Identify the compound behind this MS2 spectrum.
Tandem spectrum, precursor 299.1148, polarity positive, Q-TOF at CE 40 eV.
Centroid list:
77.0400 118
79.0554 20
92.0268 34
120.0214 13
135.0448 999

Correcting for [M+H]+, the parent compound comes out at 299.1148 - 1.0073 = 298.1075 Da.
Exam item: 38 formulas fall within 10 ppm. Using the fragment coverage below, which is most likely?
C12H15FN4O4 -0.7 ppm, 100%
C15H14N4O3 +3.1 ppm, 100%
C11H19FO8 +3.8 ppm, 100%
C15H22O2S2 +4.7 ppm, 100%
C14H18O7 +7.6 ppm, 100%
While C15H14N4O3 and C14H18O7 explain an equal share of the peaks, the assignment goes to C15H14N4O3 (+3.1 ppm, RDBE 11).
The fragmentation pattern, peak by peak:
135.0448 C8H7O2+, loss of C7H8N4O; methylenedioxybenzyl or methoxybenzoyl
77.0400 C6H5+, loss of C9H10N4O3; phenyl
Fragmentation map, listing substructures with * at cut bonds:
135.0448 *C(=O)c1ccccc1OC
77.0400 *c1ccccc1*
What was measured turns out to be COc1ccccc1C(=O)NCc1nc(-c2ccco2)n[nH]1, i.e. C15H14N4O3.
